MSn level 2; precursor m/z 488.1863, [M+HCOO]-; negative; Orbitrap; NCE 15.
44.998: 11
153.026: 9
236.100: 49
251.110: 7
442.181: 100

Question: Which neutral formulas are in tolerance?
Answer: C21H23F2N7O2 (-0.1 ppm), C21H31F2N3OS2 (+1.0 ppm), C22H27FN5O2P (-1.2 ppm), C21H31FNO6P (+1.8 ppm), C25H30ClNO4 (+4.0 ppm); 80 CHNOPSFCl formulas within 5 ppm
Question: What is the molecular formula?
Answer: C21H23F2N7O2
Question: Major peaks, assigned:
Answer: 442.181 C21H22F2N7O2-
Question: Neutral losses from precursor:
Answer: CH2O2 (formic acid from the adduct) to 442.181
Question: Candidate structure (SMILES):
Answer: CCOc1ccccc1NC(=O)N1CCN(Cc2nnnn2-c2ccc(F)c(F)c2)CC1
